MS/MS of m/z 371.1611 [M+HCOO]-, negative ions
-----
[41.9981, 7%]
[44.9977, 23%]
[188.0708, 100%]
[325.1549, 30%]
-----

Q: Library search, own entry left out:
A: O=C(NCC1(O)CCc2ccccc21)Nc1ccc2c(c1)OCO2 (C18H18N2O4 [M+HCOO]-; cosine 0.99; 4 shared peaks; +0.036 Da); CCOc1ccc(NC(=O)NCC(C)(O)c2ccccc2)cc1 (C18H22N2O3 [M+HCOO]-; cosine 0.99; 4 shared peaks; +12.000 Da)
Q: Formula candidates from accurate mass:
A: C19H22N2O3 (-0.4 ppm), C12H28ClN4O2P (-2.9 ppm), C16H23FN2O4 (-3.9 ppm); 19 CHNOPSFCl formulas within 5 ppm
Q: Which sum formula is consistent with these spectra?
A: C19H22N2O3
Q: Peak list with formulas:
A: 325.1549 C19H21N2O3-; 188.0708 C11H10NO2-; 41.9981 CNO-
Q: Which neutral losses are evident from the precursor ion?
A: CH2O2 (formic acid from the adduct) to 325.1549
Q: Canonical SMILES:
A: CCOc1ccc(NC(=O)NCC2(O)Cc3ccccc3C2)cc1
Q: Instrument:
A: Orbitrap ID-X
Q: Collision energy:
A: 20% (normalized)
